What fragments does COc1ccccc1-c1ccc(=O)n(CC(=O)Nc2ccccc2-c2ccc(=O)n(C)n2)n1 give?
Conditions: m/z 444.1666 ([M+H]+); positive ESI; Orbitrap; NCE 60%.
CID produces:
MAJOR, over 30%: 187.0865 [C11H11N2O+]; 200.0580; 215.0815 [C12H11N2O2+]. MODERATE, 5 to 30%: 160.0754; 172.0390 [C10H6NO2+]; 172.0629; 183.0552 [C11H7N2O+]; 184.0630; 199.0501 [C11H7N2O2+]. MINOR, up to 5%: 136.0754 [C8H10NO+]; 149.0466; 156.0677 [C10H8N2+]; 159.0915 [C10H11N2+]; 188.0704; 303.1076.
